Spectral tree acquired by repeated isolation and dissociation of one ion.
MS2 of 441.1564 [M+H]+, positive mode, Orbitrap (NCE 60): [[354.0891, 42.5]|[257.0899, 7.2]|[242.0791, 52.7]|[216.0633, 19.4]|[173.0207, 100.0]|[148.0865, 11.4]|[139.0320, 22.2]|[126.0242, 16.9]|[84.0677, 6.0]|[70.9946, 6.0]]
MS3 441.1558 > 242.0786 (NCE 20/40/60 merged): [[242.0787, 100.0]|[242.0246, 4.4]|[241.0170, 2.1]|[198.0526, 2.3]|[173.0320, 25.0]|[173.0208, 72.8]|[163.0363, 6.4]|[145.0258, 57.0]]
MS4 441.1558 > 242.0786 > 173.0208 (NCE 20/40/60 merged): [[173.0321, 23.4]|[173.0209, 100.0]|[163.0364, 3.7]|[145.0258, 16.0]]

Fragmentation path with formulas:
C20H24F3N4O2S+ -(C8H13N3OS)-> C12H11F3NO+ -(C4H7N)-> C8H4F3O+
{"formula": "C20H23F3N4O2S", "smiles": "O=C(c1cccc(C(F)(F)F)c1)N1CCN(c2nc(CN3CCOCC3)cs2)CC1", "name": "4-[(2-{4-[3-(TRIFLUOROMETHYL)BENZOYL]PIPERAZIN-1-YL}-1,3-THIAZOL-4-YL)METHYL]MORPHOLINE"}
